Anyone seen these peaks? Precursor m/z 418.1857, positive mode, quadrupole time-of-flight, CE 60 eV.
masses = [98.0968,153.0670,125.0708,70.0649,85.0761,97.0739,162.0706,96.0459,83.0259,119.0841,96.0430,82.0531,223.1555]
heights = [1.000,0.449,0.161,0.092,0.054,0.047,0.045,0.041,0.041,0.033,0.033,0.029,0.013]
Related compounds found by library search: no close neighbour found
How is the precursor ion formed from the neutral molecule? [M+Na]+
Monoisotopic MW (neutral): 395.1957
Formula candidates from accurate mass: C15H30ClF4N3O2 (+0.5 ppm), C20H33Cl2F2N (+1.7 ppm), C21H25N5O3 (+1.9 ppm); 63 CHNOPSFCl formulas within 10 ppm
Based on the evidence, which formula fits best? C21H25N5O3
Structure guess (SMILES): Cc1noc(CCCC(=O)N2CCCCCC2c2noc(-c3ccccc3)n2)n1
